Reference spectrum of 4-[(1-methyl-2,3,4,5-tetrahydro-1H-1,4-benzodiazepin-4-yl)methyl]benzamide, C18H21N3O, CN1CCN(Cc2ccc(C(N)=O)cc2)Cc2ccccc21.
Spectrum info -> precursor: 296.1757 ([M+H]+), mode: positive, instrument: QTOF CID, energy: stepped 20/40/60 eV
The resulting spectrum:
Tall [30-100%]: [134.0969 148.1126 296.1760 106.0655 146.0969 118.0656]
Medium [5-30%]: [91.0545 134.0605]
CCS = 175.0
